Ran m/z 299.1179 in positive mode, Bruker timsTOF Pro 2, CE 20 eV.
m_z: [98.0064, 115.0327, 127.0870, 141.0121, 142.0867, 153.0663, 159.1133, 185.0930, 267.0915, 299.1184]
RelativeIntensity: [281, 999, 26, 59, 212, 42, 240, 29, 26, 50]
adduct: [M+H]+
formula: C12H18N4O3S
smiles: COC(=O)N1CCCC(NC(=O)NCc2cscn2)C1
